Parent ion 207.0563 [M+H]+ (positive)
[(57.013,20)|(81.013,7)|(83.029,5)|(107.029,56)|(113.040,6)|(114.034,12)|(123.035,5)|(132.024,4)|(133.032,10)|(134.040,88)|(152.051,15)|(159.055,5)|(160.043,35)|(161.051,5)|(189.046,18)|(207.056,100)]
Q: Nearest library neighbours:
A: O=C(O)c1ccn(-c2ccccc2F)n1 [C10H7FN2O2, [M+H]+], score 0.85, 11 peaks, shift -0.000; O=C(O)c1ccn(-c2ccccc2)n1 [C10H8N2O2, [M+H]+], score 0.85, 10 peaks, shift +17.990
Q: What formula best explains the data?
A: C10H7FN2O2
Q: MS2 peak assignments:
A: 189.046 C10H6FN2O+, 161.051 C9H6FN2+, 160.043 C9H5FN2+, 159.055 C9H7N2O+
Q: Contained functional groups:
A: carboxylic acid, benzene ring, pyrazole, aryl fluoride
Q: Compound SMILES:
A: O=C(O)c1ccn(-c2ccc(F)cc2)n1
Q: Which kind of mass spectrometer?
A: Orbitrap ID-X, MSn scans merged into one pseudo-MS2
Q: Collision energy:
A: NCE 20/40/60 merged
